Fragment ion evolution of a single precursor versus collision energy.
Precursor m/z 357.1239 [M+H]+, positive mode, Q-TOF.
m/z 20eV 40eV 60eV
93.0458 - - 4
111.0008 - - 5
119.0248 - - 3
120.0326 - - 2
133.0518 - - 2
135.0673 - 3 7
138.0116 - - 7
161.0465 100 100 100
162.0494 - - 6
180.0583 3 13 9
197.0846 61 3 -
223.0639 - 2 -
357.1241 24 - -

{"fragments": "197.0846 C10H14ClN2+; 180.0583 C10H11ClN+; 161.0465 C7H5N4O+", "formula": "C17H17ClN6O", "smiles": "O=C(Nc1nc2ccccn2n1)NC1CCN(c2cccc(Cl)c2)C1", "name": "3-[1-(3-chlorophenyl)pyrrolidin-3-yl]-1-{[1,2,4]triazolo[1,5-a]pyridin-2-yl}urea"}
